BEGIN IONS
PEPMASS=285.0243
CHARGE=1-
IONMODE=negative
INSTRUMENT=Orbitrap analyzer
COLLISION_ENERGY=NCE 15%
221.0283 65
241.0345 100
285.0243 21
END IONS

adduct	[M-H]-
neutral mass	286.0321
candidate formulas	C16H6N4S (+0.9 ppm), C7H10Cl2F2N6 (+1.3 ppm), C6H10F4O8 (+1.4 ppm), C12H9ClF2N2O2 (-1.7 ppm); 24 CHNOPSFCl formulas within 5 ppm
formula	C12H9ClF2N2O2
precursor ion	C12H8ClF2N2O2-
fragments	241.0345 C11H8ClF2N2-; 221.0283 C11H7ClFN2-
smiles	Cc1nn(-c2cccc(Cl)c2)c(C(F)F)c1C(=O)O
